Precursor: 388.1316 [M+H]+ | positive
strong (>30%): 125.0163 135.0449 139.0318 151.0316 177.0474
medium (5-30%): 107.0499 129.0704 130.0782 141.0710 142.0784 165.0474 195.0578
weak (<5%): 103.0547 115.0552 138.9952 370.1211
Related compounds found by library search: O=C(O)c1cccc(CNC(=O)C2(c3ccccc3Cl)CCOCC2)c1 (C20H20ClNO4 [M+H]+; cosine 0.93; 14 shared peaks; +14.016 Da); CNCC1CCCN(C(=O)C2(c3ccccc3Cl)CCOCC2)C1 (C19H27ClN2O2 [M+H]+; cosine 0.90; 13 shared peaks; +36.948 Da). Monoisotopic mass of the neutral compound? 387.1237. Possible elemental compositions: C18H23ClFNO5 (-1.4 ppm), C21H22ClNO4 (+1.5 ppm), C13H20F3N3O7 (-2.6 ppm), C17H15F2N7O2 (-3.1 ppm); 126 CHNOPSFCl formulas within 10 ppm. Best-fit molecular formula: C21H22ClNO4. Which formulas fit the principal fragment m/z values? 151.0316 C9H8Cl+; 135.0449 C8H7O2+; 125.0163 C7H6Cl+. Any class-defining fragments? 125.0163 = chlorobenzyl. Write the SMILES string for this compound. CN(Cc1ccc(C(=O)O)cc1)C(=O)C1(c2ccccc2Cl)CCOCC1. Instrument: Bruker timsTOF Pro 2. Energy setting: 40 eV. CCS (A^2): 186.5.
